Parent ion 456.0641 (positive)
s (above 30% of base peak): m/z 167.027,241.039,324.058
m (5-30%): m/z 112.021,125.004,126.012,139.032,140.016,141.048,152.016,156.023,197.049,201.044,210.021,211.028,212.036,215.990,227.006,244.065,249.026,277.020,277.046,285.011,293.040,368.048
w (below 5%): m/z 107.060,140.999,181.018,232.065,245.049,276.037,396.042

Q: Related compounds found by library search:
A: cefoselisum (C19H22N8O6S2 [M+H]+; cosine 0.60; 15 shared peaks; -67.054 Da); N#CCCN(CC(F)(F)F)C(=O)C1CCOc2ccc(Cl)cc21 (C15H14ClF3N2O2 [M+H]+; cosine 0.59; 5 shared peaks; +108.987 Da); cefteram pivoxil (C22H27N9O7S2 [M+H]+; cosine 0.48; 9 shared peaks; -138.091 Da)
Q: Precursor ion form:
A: [M+H]+
Q: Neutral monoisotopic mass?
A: 455.0569
Q: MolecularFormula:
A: C16H17N5O7S2
Q: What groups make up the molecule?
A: carboxylic acid; ester; amide; lactam; thioether; thiazole
Q: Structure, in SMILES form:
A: C(=O)(NC1C(=O)N2C(C(=O)O)=C(COC(C)=O)CSC12)C(=NOC)c1csc(N)n1
Q: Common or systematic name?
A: cefotaxime
Q: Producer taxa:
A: Melodinus khasianus, Melodinus cochinchinensis
Q: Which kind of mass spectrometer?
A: Orbitrap ID-X
Q: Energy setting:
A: 20% (normalized)
